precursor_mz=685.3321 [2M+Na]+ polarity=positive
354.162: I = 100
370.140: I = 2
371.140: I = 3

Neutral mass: 331.1718
Anyone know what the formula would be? C18H25N3OS
Which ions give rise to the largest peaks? 354.162 C18H25N3NaOS+
Rings/DBs: 8
Which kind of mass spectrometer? Bruker timsTOF Pro 2
CE: 40 eV
CCS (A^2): 242.2
